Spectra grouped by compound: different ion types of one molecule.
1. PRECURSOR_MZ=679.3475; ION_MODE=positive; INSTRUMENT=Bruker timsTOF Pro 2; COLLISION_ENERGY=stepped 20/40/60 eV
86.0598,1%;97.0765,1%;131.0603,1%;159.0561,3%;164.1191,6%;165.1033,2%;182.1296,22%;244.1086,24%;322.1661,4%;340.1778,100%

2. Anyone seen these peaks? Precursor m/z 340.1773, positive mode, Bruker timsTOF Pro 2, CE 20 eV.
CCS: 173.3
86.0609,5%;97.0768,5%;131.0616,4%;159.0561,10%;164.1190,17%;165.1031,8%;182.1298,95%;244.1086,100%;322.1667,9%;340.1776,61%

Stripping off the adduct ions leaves 339.1701 from 679.3475 as [2M+H]+; 339.1700 from 340.1773 as [M+H]+.
Q: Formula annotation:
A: C18H21N5O2
Q: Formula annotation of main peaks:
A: from the [M+H]+ precursor, 322.1667 C18H20N5O+, 244.1086 C13H14N3O2+, 182.1298 C9H16N3O+, 164.1190 C9H14N3+, 159.0561 C9H7N2O+
Q: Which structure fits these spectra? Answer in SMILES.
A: Cc1c(C2OCCC2NC(=O)Cc2ccc3cn[nH]c3c2)cnn1C
Q: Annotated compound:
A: N-[(2R,3S)-2-(1,5-dimethyl-1H-pyrazol-4-yl)oxolan-3-yl]-2-(1H-indazol-6-yl)acetamide
